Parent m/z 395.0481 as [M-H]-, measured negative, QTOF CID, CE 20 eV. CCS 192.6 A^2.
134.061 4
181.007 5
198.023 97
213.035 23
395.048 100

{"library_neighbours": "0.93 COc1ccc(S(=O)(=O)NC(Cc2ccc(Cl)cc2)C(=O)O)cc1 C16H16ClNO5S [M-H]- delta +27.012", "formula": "C17H17ClN2O5S", "fragments": "198.023 C8H8NO3S-; 181.007 C9H6ClO2-; 134.061 C8H8NO-", "smiles": "CC(=O)Nc1ccc(S(=O)(=O)NC(Cc2ccc(Cl)cc2)C(=O)O)cc1"}
